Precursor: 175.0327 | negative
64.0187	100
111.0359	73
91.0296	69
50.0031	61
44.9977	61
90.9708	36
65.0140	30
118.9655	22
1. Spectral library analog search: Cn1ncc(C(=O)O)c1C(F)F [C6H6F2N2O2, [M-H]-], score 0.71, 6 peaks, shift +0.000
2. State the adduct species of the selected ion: [M-H]-
3. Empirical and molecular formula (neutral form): C6H6F2N2O2
4. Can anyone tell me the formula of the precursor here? C6H5F2N2O2-
5. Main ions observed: 111.0359 C5H4FN2-; 91.0296 C5H3N2-; 64.0187 C4H2N-
6. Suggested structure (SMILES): O=C(O)Cn1ccc(C(F)F)n1
7. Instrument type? Orbitrap ID-X
8. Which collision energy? NCE 60%
